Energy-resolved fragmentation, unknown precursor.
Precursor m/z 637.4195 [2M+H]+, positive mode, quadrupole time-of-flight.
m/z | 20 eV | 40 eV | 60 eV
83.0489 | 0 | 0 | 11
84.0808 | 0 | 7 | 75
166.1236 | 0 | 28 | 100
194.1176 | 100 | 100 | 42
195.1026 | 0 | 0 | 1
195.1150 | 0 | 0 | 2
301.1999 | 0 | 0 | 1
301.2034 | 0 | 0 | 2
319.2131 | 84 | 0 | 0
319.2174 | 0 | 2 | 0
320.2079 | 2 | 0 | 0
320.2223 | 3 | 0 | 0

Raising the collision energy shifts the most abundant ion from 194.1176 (C11H16NO2+) to 166.1236 (C10H16NO+).
1. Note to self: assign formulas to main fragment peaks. 319.2131 C17H27N4O2+, 194.1176 C11H16NO2+, 166.1236 C10H16NO+, 84.0808 C5H10N+, 83.0489 C5H7O+
2. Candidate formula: C17H26N4O2
3. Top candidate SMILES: CCCc1cc(NC(=O)C2CCCCN2C(=O)C2CC2C)n[nH]1
